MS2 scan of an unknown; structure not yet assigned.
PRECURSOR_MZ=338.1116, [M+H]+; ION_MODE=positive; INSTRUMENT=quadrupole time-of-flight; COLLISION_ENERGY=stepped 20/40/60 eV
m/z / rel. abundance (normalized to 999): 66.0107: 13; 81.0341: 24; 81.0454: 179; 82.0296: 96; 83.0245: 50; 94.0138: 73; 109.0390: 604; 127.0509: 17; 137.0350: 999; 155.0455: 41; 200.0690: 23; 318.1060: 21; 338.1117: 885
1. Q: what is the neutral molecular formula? C16H14F3N3O2
2. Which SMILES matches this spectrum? COc1ccc(C(=O)N2CCCc3c2cccc3C(F)(F)F)nn1
